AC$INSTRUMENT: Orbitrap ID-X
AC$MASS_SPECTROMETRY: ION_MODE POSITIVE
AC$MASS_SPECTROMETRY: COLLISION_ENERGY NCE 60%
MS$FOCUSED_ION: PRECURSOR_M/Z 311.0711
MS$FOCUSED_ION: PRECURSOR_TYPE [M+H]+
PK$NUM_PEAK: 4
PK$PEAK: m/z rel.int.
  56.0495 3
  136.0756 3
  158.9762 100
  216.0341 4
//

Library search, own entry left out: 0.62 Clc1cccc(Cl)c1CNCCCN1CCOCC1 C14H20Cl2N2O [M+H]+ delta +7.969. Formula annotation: C15H16Cl2N2O. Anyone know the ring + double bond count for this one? 8. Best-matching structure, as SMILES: Clc1cccc(CNCCCOc2ccccn2)c1Cl.
